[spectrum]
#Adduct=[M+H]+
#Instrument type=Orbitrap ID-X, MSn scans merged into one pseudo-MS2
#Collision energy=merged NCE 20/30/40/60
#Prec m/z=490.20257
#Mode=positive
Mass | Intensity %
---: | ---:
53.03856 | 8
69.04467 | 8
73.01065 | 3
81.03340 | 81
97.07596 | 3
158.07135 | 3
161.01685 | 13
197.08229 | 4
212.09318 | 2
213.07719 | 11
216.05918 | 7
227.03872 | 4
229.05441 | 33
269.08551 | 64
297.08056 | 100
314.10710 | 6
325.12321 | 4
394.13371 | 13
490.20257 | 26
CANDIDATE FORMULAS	C14H32FN9O5S2 (+0.2 ppm), C25H27N7O2S (+1.2 ppm), C20H33FN5O4PS (-4.5 ppm); 117 CHNOPSFCl formulas within 5 ppm
FORMULA	C25H27N7O2S
FRAGMENTS	394.13371 C20H20N5O2S+, 314.10710 C15H16N5OS+, 297.08056 C15H13N4OS+, 269.08551 C14H13N4S+, 229.05441 C11H9N4S+, 227.03872 C11H7N4S+, 81.03340 C5H5O+, 53.03856 C4H5+
SMILES	CCC(Sc1nc2ccccc2c2nc(CCn3nc(C)cc3C)nn12)C(=O)NCc1ccco1
